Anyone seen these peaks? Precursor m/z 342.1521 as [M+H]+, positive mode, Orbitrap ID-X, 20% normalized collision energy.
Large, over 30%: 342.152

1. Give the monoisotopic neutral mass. 341.1452
2. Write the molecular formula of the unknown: C18H17F2N5
